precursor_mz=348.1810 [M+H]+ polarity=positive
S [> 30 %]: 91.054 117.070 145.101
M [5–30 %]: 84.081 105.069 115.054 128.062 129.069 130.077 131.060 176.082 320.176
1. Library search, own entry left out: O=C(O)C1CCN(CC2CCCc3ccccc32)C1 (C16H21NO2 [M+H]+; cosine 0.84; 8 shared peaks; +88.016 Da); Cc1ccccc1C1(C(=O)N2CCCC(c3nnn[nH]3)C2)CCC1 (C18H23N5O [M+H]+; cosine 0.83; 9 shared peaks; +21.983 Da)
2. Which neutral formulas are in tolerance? C19H25NO5 (+1.3 ppm), C20H21N5O (-2.6 ppm), C14H26ClN5O3 (+3.8 ppm), C13H26N5O4P (+4.3 ppm); 20 CHNOPSFCl formulas within 5 ppm
3. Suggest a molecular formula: C20H21N5O
4. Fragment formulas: 145.101 C11H13+, 117.070 C9H9+, 91.054 C7H7+
5. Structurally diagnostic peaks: 91.054 = benzyl/tropylium
6. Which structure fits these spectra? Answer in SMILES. c1cc(CC(=O)NC2CC(C)(c3ccccc3)C2)ccc1-n1cnnn1
7. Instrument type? Orbitrap ID-X
8. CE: merged NCE 15/20/60
